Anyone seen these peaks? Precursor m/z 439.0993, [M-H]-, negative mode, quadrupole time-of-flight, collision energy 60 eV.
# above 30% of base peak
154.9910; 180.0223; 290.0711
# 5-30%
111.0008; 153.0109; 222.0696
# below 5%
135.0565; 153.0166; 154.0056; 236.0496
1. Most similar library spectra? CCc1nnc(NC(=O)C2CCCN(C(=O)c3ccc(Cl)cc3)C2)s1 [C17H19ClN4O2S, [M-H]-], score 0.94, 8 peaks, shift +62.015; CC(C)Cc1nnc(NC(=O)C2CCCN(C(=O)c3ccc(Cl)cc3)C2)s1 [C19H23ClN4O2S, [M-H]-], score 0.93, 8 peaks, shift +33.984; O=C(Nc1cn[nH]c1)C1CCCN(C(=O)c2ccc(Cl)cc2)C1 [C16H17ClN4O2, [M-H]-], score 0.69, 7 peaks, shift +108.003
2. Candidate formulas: C22H21ClN4O2S (-1.8 ppm), C10H24ClF2N8O3PS (-4.7 ppm), C18H21ClN4O7 (-7.5 ppm); 315 CHNOPSFCl formulas within 10 ppm
3. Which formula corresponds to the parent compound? C22H21ClN4O2S
4. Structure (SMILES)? O=C(Nc1nnc(Cc2ccccc2)s1)C1CCCN(C(=O)c2ccc(Cl)cc2)C1
